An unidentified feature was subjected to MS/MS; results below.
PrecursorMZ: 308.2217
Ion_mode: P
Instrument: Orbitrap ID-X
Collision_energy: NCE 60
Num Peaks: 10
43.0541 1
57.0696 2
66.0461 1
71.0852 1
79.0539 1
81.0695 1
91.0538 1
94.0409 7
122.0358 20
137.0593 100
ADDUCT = [M+H]+
NEUTRAL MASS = 307.2147
PRECURSOR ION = C18H30NO3+
FRAGMENTS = 137.0593 C8H9O2+, 122.0358 C7H6O2+, 94.0409 C6H6O+
FORMULA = C18H29NO3
RDBE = 5
CLASS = Benzenoids / Phenols
GROUPS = amide, phenol, methoxy, benzene ring, long alkyl chain
SMILES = CCCCCCCCCC(=O)NCc1ccc(O)c(OC)c1
NAME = n-vanillyldecanamide
